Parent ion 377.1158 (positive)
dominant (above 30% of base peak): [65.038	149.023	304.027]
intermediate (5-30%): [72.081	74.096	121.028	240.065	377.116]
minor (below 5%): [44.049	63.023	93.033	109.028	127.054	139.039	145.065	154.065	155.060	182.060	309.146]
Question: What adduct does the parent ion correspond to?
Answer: [M+H]+
Question: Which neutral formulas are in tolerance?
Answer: C18H20N2O5S (-2.0 ppm), C9H19F3N8OS2 (+2.6 ppm), C12H25ClN2O7S (+3.8 ppm), C15H22Cl2N4O3 (+4.3 ppm); 69 CHNOPSFCl formulas within 5 ppm
Question: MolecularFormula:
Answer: C18H20N2O5S
Question: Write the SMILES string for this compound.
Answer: CCN(CC)S(=O)(=O)c1ccc(NC(=O)c2ccc3c(c2)OCO3)cc1
Question: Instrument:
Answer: Orbitrap ID-X, MSn scans merged into one pseudo-MS2
Question: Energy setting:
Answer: merged NCE 20/30/40/60
